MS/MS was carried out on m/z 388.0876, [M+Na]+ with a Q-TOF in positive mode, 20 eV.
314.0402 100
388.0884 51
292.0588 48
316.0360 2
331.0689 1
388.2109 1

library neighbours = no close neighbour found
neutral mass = 365.0980
formula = C15H19N5O2S2
rdbe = 9
smiles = CNC(=O)NC(=O)CSc1nc(N)c2c3c(sc2n1)CC(C)CC3
